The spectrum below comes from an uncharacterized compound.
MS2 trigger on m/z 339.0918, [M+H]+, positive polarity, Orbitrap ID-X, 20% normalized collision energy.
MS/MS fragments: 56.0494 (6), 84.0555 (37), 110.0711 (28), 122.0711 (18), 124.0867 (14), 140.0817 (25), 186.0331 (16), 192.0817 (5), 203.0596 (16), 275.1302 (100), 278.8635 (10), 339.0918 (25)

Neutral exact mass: 338.0849
Parent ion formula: C14H16FN4O3S+
Major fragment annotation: 203.0596 C6H11N4O2S+, 192.0817 C11H11FNO+, 186.0331 C6H8N3O2S+, 84.0555 C3H6N3+, 56.0494 C3H6N+
Assign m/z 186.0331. C6H8N3O2S+
For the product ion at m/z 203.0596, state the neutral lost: C8H5FO
Provide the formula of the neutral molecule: C14H15FN4O3S
Total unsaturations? 9
Which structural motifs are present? amide; benzene ring; aryl fluoride
What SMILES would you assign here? Cn1cnnc1S(=O)(=O)C1CN(C(=O)Cc2ccc(F)cc2)C1
